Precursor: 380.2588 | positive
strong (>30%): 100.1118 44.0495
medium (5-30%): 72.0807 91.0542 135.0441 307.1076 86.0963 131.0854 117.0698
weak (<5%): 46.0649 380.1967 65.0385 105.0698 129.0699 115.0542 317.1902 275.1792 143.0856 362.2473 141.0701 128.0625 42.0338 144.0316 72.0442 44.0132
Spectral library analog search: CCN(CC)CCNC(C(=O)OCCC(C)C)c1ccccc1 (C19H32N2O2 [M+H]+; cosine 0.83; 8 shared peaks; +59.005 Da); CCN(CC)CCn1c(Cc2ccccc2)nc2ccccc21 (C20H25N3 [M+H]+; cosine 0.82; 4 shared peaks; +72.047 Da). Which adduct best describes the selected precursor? [M+H-2H2O]+. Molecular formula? C25H37NO4. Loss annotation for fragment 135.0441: C17H27N. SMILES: CCNC(=O)CCCC=CCC1C(O)CC(O)C1C=CC(O)CCc1ccccc1. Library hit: Bimatoprost. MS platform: Orbitrap ID-X, MSn scans merged into one pseudo-MS2. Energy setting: merged NCE 20/30/40/60.
